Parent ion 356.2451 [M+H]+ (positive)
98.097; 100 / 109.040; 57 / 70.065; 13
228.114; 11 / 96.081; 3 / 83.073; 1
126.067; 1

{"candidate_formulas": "C12H31ClFN9 (+0.9 ppm), C20H29N5O (+1.7 ppm), C19H34ClN3O (-3.4 ppm); 19 CHNOPSFCl formulas within 10 ppm", "formula": "C20H29N5O", "precursor_ion": "C20H30N5O+", "smiles": "CN1CCC(N(C)CC(NC(=O)c2cnn(C)c2)c2ccccc2)CC1", "instrument": "Bruker timsTOF Pro 2", "collision_energy": "40 eV", "ccs": "194.1"}
